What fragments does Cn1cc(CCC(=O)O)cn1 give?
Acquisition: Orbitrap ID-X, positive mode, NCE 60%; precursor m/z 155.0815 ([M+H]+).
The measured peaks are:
strong (>30%): 95.0599 [C5H7N2+]
medium (5-30%): 42.0336 54.0335 68.0491 69.0443 [C3H5N2+]
weak (<5%): 41.0384 [C3H5+] 55.0414 59.0488 [C3H7O+] 81.0441 [C4H5N2+] 109.0757 [C6H9N2+]
